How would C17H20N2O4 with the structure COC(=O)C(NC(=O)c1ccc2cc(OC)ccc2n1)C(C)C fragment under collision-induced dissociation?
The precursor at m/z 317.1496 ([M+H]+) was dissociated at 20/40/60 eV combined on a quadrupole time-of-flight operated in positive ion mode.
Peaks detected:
103.0546:41 | 115.0421:49 C8H5N+ | 143.0370:83 C9H5NO+ | 158.0607:999 C10H8NO+ | 185.0712:27 C11H9N2O+
186.0556:93 C11H8NO2+ | 239.1182:41 C15H15N2O+ | 257.1292:364 C15H17N2O2+ | 317.1505:140 C17H21N2O4+
CCS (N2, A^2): 178.9
